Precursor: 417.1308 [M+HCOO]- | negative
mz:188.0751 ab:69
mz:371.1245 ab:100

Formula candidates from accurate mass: C17H22F2N2O3S (+1.8 ppm), C12H26ClFN6S2 (-1.9 ppm), C10H23ClFN8O2P (-7.6 ppm); 112 CHNOPSFCl formulas within 10 ppm. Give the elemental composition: C17H22F2N2O3S. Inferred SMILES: C1CN(C(=O)NC(C)c2cccc(F)c2F)CCS(=O)(=O)C12CCC2. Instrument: Bruker timsTOF Pro 2. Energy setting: 20 eV. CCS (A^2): 199.3.
